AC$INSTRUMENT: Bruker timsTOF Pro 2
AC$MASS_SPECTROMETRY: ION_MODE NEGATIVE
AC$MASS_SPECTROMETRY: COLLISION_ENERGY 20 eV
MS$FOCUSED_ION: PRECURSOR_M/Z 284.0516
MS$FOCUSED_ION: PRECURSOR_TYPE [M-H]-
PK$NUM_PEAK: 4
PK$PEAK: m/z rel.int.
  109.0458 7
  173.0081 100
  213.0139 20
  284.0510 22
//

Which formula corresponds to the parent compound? C11H12FN3O3S
Double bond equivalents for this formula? 7
Structure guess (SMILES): CCc1nc(NS(=O)(=O)c2cc(C)cc(F)c2)no1
